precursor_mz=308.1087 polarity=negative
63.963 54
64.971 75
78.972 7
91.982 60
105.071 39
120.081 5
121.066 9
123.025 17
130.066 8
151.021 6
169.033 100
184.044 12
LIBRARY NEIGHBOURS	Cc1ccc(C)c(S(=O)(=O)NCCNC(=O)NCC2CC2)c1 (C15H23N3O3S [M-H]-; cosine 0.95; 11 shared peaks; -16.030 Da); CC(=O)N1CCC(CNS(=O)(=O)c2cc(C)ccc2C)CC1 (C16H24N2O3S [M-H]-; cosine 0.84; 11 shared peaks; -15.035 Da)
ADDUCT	[M-H]-
FORMULA	C14H19N3O3S
SMILES	C#CCNC(=O)NCCNS(=O)(=O)c1cc(C)ccc1C
INSTRUMENT	Bruker timsTOF Pro 2
COLLISION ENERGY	60 eV
CCS	172.7
